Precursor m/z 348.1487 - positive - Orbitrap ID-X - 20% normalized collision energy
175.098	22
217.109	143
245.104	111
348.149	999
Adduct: [M+H]+
Formula: C16H21N5O2S
Precursor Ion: C16H22N5O2S+
Smiles: Cc1cc2c(N3CCOC(C(=O)N4CCSCC4)C3)nccn2n1
